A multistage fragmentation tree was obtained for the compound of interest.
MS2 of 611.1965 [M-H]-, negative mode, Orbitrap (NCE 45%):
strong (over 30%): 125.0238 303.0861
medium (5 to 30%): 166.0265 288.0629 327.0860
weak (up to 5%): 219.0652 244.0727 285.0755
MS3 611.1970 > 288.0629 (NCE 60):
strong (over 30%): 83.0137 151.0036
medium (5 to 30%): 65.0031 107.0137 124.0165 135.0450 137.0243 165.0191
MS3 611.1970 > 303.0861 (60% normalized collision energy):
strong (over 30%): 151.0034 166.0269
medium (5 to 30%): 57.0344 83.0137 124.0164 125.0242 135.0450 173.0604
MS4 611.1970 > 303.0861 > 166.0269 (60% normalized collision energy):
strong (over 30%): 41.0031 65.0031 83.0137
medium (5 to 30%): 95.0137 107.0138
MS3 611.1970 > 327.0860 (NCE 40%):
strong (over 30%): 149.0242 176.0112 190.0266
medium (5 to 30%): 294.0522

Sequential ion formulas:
C28H35O15- -(C13H23O9)-> C15H12O6-
C28H35O15- -(C12H20O9)-> C16H15O6- -(C8H9O2)-> C8H6O4-
C28H35O15- -(C10H20O9)-> C18H15O6-
1. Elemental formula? C28H36O15
2. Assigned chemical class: Flavonoids / Flavonoid glycosides
3. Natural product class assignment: Shikimates and Phenylpropanoids / Flavonoids
4. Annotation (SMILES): COc1ccc(CCC(=O)c2c(O)cc(OC3OC(CO)C(O)C(O)C3OC3OC(C)C(O)C(O)C3O)cc2O)cc1O
5. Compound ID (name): neohesperidin dihydrochalcone
